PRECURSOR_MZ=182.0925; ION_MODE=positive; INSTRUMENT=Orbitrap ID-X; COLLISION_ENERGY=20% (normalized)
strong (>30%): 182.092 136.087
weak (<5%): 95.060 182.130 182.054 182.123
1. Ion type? [M+H]+
2. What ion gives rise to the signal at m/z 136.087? C7H10N3+
3. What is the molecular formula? C8H11N3O2
4. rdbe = 5
5. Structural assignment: Cn1nc(C2CC2)nc1CC(=O)O
